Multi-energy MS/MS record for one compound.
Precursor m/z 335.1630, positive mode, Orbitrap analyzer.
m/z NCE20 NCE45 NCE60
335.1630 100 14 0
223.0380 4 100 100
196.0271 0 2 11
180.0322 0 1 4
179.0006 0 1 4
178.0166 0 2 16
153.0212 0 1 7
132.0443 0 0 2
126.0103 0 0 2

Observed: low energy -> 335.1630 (C17H24ClN4O+) base peak; high energy -> 223.0380 (C9H8ClN4O+) base peak.
{"adduct": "[M+H]+", "fragments": "223.0380 C9H8ClN4O+; 178.0166 C8H5ClN3+", "formula": "C17H23ClN4O", "smiles": "CC(C)(C)CC(C)(C)NC(=O)c1cc(-n2cnnc2)ccc1Cl", "name": "2-chloro-N-(1,1,3,3-tetramethylbutyl)-5-(4H-1,2,4-triazol-4-yl)benzamide"}
